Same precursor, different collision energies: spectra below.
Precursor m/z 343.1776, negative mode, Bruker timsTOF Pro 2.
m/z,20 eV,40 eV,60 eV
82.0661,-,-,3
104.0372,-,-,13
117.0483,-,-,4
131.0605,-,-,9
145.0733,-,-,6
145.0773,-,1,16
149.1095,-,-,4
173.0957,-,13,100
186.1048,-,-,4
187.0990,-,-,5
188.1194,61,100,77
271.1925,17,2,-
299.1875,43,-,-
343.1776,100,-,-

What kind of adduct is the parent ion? [M-H]-
Formula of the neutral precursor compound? C18H24N4O3
Structural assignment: C1CCCC1(NC(=O)c1cc(C(C)C)nc2c1c(C)nn2C)C(=O)O
